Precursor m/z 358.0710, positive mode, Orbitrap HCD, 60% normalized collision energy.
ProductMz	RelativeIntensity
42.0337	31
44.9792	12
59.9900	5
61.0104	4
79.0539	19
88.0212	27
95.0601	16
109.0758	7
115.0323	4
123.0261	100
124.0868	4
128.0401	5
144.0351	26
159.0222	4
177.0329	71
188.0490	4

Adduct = [M+H]+
Neutral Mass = 357.0639
Precursor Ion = C14H20N3O2S3+
Fragments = 123.0261 C7H7S+, 88.0212 C3H6NS+, 42.0337 C2H4N+
Formula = C14H19N3O2S3
Rdbe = 7
Groups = sulfonamide, thioether, thiophene, imidazole
Smiles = Cc1nc(S(=O)(=O)N2CCSC(c3cccs3)CC2)cn1C
